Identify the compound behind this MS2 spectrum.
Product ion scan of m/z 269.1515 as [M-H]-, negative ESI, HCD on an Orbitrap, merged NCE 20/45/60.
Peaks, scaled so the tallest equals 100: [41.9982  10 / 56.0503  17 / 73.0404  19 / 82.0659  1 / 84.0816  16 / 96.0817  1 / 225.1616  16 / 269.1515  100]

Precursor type [M-H]-; M(neutral) = 269.1515 + 1.0073 = 270.1588 Da.
There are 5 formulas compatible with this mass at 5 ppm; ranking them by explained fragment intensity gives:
C13H22N2O4 +3.0 ppm, 100%
C10H23FN2O5 -1.2 ppm, 85%
C11H24F2N2OS +3.8 ppm, 80%
Fragment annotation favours C13H22N2O4, with a +3.0 ppm error and RDBE of 4.
Fragment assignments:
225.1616 C12H21N2O2-, loss of carbon dioxide (CO2)
84.0816 C5H10N-, loss of C8H11NO4
73.0404 C2H5N2O-, loss of C11H16O3
56.0503 C3H6N-, loss of C10H15NO4
41.9982 CNO-, loss of C12H21NO3; cyanate
Putative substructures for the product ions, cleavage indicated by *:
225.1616 *C1CCCN(C(=O)N(C)C2CCOCC2)C1
84.0816 *C1CCCN(*)C1
The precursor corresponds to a C13H22N2O4 species with structure CN(C(=O)N1CCCC(C(=O)O)C1)C1CCOCC1.
